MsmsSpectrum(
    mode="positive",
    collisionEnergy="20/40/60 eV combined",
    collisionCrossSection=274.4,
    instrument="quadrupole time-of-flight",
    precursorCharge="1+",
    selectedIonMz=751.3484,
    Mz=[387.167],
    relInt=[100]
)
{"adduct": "[2M+Na]+", "formula": "C22H24N2O3", "precursor_ion": "C44H48N4NaO6+"}
